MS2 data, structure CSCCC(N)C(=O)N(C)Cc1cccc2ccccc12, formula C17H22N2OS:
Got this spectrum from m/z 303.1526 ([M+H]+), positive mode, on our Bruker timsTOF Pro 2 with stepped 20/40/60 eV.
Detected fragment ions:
141.0708 (100), 115.0874 (5), 115.0548 (17)
